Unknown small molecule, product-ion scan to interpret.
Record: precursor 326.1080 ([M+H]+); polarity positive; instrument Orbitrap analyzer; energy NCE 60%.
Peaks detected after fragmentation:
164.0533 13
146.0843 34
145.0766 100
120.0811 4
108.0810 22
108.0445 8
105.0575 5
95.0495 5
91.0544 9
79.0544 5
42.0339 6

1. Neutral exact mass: 325.0997
2. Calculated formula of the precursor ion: C16H16N5OS+
3. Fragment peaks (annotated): 108.0810 C7H10N+, 105.0575 C7H7N+, 91.0544 C7H7+, 79.0544 C6H7+, 42.0339 C2H4N+
4. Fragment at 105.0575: C7H7N+
5. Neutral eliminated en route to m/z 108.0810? C9H6N4OS
6. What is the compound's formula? C16H15N5OS
7. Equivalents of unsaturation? 12
8. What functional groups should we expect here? aniline nitrogen, benzene ring, furan
9. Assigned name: N,N-dimethyl-3-[3-(2-methylfuran-3-yl)-[1,2,4]triazolo[3,4-b][1,3,4]thiadiazol-6-yl]aniline
10. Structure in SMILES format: Cc1occc1-c1nnc2sc(-c3cccc(N(C)C)c3)nn12
